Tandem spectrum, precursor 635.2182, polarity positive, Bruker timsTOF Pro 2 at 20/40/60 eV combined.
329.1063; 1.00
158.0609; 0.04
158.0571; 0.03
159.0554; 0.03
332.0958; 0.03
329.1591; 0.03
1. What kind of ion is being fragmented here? [2M+Na]+
2. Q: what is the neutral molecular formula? C14H18N4O2S
3. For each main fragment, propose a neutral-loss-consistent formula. 159.0554 C9H7N2O+; 158.0571 C8H9NNaO+
4. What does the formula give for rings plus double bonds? 8
5. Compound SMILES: Cc1cc(C)c(CNC(=O)NCc2cnc(C)s2)c(=O)[nH]1
